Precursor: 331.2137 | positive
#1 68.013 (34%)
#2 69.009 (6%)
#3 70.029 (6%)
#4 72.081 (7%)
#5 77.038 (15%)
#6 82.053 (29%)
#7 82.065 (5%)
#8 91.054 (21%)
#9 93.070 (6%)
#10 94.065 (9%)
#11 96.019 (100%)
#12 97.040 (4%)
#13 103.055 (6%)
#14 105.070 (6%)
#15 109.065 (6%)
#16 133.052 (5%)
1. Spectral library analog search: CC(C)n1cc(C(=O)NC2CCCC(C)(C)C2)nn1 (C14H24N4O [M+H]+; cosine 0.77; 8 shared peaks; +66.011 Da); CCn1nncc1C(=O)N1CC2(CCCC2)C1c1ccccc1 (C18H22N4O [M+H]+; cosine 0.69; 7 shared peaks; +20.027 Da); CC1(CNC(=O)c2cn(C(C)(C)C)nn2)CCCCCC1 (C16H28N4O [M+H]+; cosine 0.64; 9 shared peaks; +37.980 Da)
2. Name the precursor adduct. [M+H]+
3. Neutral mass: 330.2056
4. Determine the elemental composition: C18H26N4O2
5. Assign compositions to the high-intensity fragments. 96.019 C3H2N3O+, 91.054 C7H7+, 77.038 C6H5+
6. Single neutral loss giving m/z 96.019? C15H25NO
7. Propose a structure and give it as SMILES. CCC(CNC(=O)c1cn(C(C)(C)C)nn1)Oc1cccc(C)c1
8. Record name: 1-tert-butyl-N-[2-(3-methylphenoxy)butyl]-1H-1,2,3-triazole-4-carboxamide
9. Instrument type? Bruker timsTOF Pro 2
10. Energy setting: 60 eV
11. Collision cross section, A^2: 189.3
